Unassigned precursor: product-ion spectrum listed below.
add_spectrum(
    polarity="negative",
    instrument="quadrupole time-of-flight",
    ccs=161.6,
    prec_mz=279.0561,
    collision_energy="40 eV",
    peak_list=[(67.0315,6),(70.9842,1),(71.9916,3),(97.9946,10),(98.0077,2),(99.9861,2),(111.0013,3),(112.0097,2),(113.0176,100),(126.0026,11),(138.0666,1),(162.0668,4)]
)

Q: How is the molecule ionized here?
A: [M-H]-
Q: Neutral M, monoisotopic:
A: 280.0630
Q: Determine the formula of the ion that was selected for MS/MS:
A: C11H11N4O3S-
Q: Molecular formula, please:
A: C11H12N4O3S
Q: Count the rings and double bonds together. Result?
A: 8
Q: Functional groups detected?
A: carboxylic acid, amide, pyrazole, thiazole
Q: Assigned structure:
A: CC(C(=O)NCc1nc(C(=O)O)cs1)n1cccn1
Q: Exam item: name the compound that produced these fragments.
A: 2-{[2-(1H-pyrazol-1-yl)propanamido]methyl}-1,3-thiazole-4-carboxylic acid
